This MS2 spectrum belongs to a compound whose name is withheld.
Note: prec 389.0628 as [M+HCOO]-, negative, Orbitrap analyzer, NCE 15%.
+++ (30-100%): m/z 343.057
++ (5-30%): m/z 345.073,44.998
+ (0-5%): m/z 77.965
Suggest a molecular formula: C14H14F2N2O4S
Compound: 3,5-DIFLUOROBENZYL 2-ETHYL-5-METHYL-2H-1,2,6-THIADIAZINE-4-CARBOXYLATE 1,1-DIOXIDE
Top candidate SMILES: CCN1C=C(C(=O)OCc2cc(F)cc(F)c2)C(C)=NS1(=O)=O
